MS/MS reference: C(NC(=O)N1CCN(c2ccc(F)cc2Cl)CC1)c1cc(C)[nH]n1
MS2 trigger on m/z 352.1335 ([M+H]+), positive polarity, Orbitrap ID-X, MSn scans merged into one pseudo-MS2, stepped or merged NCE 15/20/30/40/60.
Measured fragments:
INTENSE [30-100%]: 95.0603 [C5H7N2+] 172.0324 [C8H8ClFN+] 215.0748 [C10H13ClFN2+]
MODERATE [5-30%]: 41.0386 [C3H5+] 44.0495 [C2H6N+] 109.0447 [C7H6F+] 113.0708 [C5H9N2O+] 136.0557 [C8H7FN+] 137.0635 [C8H8FN+] 138.0661 [C6H8N3O+]
FAINT [0-5%]: 42.0339 [C2H4N+] 110.0526
